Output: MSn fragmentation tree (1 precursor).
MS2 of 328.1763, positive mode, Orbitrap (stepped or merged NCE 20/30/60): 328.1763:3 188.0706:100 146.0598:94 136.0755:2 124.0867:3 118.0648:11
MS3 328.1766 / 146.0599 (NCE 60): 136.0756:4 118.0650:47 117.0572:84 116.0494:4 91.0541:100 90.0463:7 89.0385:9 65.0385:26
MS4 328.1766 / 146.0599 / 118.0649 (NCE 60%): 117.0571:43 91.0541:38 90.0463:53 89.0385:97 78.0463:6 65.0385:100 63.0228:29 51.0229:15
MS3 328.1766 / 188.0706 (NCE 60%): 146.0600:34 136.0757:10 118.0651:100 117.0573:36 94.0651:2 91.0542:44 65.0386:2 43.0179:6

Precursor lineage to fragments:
C17H22N5O2+, minus C8H14N4O gives C9H8NO+, minus CO gives C8H8N+
C17H22N5O2+, minus C6H12N4 gives C11H10NO2+
{"adduct": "[M+H]+", "formula": "C17H21N5O2", "smiles": "c12ccc(C(=O)NC(C)c3n[nH]c(CC)n3)cc1CCN2C(C)=O"}
